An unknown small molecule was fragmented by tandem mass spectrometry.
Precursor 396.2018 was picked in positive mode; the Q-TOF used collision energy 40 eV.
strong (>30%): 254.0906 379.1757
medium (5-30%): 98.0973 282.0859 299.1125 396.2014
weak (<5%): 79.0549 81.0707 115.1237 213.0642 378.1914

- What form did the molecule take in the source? [M+H]+
- Assign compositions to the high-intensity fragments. 379.1757 C19H22F3N4O+, 378.1914 C19H23F3N5+, 299.1125 C13H14F3N4O+, 282.0859 C13H11F3N3O+, 254.0906 C12H11F3N3+, 98.0973 C6H12N+, 81.0707 C6H9+
- What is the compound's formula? C19H24F3N5O
- Top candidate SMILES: Cc1nn(-c2ccc(C(F)(F)F)cn2)c(C)c1CC(=O)N1CCCCC1CN
